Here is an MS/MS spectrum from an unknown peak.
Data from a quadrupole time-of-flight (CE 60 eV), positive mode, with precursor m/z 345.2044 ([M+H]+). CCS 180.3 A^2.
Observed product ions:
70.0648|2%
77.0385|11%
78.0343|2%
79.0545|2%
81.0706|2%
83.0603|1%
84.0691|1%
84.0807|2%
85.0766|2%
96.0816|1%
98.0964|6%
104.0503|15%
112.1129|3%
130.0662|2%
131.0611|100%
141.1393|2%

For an [M+H]+ ion, the uncharged species has mass 345.2044 - 1.0073 = 344.1971 Da.
Only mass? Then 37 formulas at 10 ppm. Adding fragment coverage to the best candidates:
C17H24N6O2 +3.0 ppm, 100%
C12H22F2N10 -7.5 ppm, 100%
C22H24N4 -8.6 ppm, 100%
C18H33O2PS +9.4 ppm, 75%
While C17H24N6O2 and C22H24N4 explain an equal share of the peaks, the assignment goes to C17H24N6O2 (+3.0 ppm, RDBE 9).
Fragments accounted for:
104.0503 C7H6N+, loss of C10H19N5O2
98.0964 C6H12N+, loss of C11H13N5O2
77.0385 C6H5+, loss of C11H20N6O2; phenyl
Substructure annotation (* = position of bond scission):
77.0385 *c1ccc(*)cc1
The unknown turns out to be 1-[4-(2-hydroxy-2-methylpropyl)piperazin-1-yl]-2-[4-(1H-1,2,3,4-tetrazol-1-yl)phenyl]ethan-1-one; its formula is C17H24N6O2 and its SMILES is CC(C)(O)CN1CCN(C(=O)Cc2ccc(-n3cnnn3)cc2)CC1.
